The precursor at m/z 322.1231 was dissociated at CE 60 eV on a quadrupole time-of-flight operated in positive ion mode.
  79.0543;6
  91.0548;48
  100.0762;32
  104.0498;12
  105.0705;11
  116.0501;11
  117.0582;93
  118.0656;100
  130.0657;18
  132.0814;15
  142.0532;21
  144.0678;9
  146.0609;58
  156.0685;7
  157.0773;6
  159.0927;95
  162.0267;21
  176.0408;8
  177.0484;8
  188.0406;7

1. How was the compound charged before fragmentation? [M+H]+
2. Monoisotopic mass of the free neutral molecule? 321.1147
3. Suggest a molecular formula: C15H19N3O3S
4. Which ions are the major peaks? 159.0927 C10H11N2+, 100.0762 C5H10NO+, 91.0548 C7H7+
5. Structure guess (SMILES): CCNC(=O)CCS(=O)(=O)c1nccn1-c1cccc(C)c1
